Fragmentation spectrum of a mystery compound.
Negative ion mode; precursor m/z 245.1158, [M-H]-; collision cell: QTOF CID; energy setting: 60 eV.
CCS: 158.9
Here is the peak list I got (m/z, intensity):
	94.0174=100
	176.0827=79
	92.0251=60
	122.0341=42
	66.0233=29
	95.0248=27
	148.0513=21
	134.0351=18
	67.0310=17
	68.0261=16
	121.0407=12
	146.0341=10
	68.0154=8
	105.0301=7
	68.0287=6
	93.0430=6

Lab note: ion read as [M-H]-, so M = 245.1158 + 1.0073 = 246.1231 Da.
Accurate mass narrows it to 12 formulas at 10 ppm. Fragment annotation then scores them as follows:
C13H17F3O -0.3 ppm, 55%
C11H14N6O +0.7 ppm, 97%
C8H15FN6O2 -4.0 ppm, 89%
C9H19N4O2P -6.0 ppm, 71%
C10H18N2O5 +6.1 ppm, 76%
On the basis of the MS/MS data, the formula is C11H14N6O (+0.7 ppm; 8 rings and double bonds).
Product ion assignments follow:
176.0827 C9H10N3O-, loss of C2H3N3
148.0513 C7H6N3O-, loss of C4H7N3
134.0351 C6H4N3O-, loss of C5H9N3
122.0341 C5H4N3O-, loss of C6H9N3
95.0248 C4H3N2O-, loss of C7H10N4
92.0251 C4H2N3-, loss of C7H11N3O
66.0233 C3H2N2-, loss of C8H11N4O
Give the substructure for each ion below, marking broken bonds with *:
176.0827 *C1CCCN(C(=O)c2cn[nH]c2)C1
95.0248 *C(=O)c1cn[nH]c1
66.0233 *c1cn[nH]c1
We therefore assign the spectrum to O=C(c1cn[nH]c1)N1CCCC(n2ccnn2)C1, a compound of formula C11H14N6O.
